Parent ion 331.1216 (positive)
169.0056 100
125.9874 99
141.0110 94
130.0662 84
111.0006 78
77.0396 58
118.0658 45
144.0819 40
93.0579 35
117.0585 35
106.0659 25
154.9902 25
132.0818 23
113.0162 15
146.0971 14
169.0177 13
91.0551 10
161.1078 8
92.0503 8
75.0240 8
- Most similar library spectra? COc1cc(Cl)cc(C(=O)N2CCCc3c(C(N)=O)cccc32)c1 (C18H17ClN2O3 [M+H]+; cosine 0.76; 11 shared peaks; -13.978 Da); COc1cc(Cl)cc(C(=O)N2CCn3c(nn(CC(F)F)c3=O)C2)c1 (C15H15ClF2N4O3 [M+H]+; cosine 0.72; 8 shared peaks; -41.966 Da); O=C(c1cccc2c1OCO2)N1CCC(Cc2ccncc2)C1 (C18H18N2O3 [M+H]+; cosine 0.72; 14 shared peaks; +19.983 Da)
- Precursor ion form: [M+H]+
- Neutral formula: C18H19ClN2O2
- Ion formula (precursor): C18H20ClN2O2+
- Major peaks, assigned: 169.0056 C8H6ClO2+; 141.0110 C7H6ClO+; 130.0662 C9H8N+; 125.9874 C6H3ClO+; 111.0006 C6H4Cl+
- Do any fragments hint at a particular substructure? 77.0396 = phenyl
- Annotated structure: COc1cc(C(=O)N2CCC(Cc3ccncc3)C2)ccc1Cl
- Instrument: Bruker timsTOF Pro 2
- CE: 60 eV
- Collision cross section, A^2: 184.1
